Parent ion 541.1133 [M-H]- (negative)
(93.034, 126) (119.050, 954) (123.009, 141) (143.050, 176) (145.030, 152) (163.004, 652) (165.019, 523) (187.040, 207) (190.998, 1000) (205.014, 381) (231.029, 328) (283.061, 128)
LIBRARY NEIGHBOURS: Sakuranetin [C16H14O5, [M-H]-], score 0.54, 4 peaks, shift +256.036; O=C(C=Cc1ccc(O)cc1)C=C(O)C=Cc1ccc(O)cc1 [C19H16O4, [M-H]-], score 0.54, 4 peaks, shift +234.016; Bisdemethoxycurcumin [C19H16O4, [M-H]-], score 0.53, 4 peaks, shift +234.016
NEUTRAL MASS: 542.1213
CANDIDATE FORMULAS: C18H22F4N6O7S (-0.2 ppm), C30H22O10 (-1.3 ppm), C26H24ClF5N2OS (-2.3 ppm), C21H16F2N10O6 (-3.1 ppm); 349 CHNOPSFCl formulas within 5 ppm
FORMULA: C30H22O10
FRAGMENTS: 231.029 C12H7O5-, 187.040 C11H7O3-, 165.019 C8H5O4-, 163.004 C8H3O4-, 119.050 C8H7O-
CLASS: Phenylpropanoids and polyketides > Flavonoids > Biflavonoids and polyflavonoids
NP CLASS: Shikimates and Phenylpropanoids > Flavonoids
GROUPS: ketone, phenol, benzene ring
SMILES: O=C1CC(c2ccc(O)cc2)Oc2cc(O)c(-c3c(O)cc(O)c4c3OC(c3ccc(O)cc3)CC4=O)c(O)c21
NAME: Rhusflavone
MAIN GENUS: Toxicodendron
INSTRUMENT: Orbitrap ID-X
COLLISION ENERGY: NCE 60%
